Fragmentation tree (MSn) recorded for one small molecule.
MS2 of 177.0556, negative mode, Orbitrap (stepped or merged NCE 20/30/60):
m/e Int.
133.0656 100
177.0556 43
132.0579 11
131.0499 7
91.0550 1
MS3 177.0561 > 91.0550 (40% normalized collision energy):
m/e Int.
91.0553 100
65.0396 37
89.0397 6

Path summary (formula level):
C10H9O3- -(C3H2O3)-> C7H7-
1. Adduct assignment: [M-H]-
2. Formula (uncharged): C10H10O3
3. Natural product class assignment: Polyketides; Cyclic polyketides
4. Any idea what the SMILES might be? CCC1OC(=O)c2cc(O)ccc21
5. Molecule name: 3-ethyl-6-hydroxyphthalide
